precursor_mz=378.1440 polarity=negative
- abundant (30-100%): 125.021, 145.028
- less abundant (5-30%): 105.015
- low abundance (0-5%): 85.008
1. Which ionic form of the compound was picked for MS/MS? [M-H]-
2. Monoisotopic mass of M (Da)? 379.1508
3. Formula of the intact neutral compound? C19H20F3N3O2
4. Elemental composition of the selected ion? C19H19F3N3O2-
5. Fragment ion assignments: 145.028 C7H4F3-; 125.021 C7H3F2-; 105.015 C7H2F-
6. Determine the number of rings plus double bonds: 10
7. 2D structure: O=C(NC1CCOC1c1ccnn1CC1CC1)c1ccc(C(F)F)cc1F
8. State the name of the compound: rac-N-[(2R,3R)-2-[1-(cyclopropylmethyl)-1H-pyrazol-5-yl]oxolan-3-yl]-4-(difluoromethyl)-2-fluorobenzamide
9. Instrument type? Bruker timsTOF Pro 2
10. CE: 40 eV
11. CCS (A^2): 187.7
